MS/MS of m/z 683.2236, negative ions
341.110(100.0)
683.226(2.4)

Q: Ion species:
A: [2M-H]-
Q: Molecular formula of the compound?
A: C17H18N4O2S
Q: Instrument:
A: Bruker timsTOF Pro 2
Q: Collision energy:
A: 20 eV
Q: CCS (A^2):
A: 273.1
